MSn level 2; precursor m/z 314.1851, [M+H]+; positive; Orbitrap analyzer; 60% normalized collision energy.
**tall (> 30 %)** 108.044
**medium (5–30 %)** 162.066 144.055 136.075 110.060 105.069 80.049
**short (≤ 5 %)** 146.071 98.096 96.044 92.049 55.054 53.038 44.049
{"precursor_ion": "C18H24N3O2+", "fragments": "162.066 C8H8N3O+; 136.075 C8H10NO+; 110.060 C6H8NO+; 108.044 C6H6NO+; 80.049 C5H6N+", "formula": "C18H23N3O2", "rdbe": "9", "smiles": "CCOc1ncccc1CN(C)C(=O)NCCc1ccccc1", "name": "3-[(2-ETHOXYPYRIDIN-3-YL)METHYL]-3-METHYL-1-(2-PHENYLETHYL)UREA"}
